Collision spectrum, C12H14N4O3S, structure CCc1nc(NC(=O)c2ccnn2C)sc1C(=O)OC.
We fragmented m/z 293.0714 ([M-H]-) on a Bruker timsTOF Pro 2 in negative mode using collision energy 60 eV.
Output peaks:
149.0468:1.00;81.0468:0.25
